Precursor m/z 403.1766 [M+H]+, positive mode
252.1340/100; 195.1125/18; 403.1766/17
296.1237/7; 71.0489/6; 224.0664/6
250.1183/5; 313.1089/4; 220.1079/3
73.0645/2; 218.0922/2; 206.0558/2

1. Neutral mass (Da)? 402.1703
2. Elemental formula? C20H23FN4O4
3. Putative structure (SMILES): c1(=O)c2cc(C(=O)Nc3ccc(C)c(F)c3)n(CCCOC)c2n(C)c(=O)n1C
4. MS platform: Orbitrap ID-X
5. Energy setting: 30% (normalized)
